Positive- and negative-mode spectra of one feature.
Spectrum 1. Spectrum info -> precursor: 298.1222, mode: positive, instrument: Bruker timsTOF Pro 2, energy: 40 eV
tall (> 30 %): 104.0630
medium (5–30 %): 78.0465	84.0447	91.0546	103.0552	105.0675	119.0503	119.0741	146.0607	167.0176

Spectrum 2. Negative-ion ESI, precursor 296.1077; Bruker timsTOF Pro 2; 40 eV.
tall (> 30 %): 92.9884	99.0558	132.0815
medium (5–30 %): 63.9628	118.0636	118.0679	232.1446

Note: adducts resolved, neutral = 297.1149 from 298.1222 as [M+H]+; 297.1150 from 296.1077 as [M-H]-.
{"formula": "C13H19N3O3S", "fragments": "from the [M+H]+ precursor, 119.0741 C8H9N+; 119.0503 C8H7O+; 104.0630 C8H8+; 91.0546 C7H7+; 84.0447 C4H6NO+", "smiles": "CNS(=O)(=O)Cc1ccc(CNC(=O)N2CCC2)cc1"}
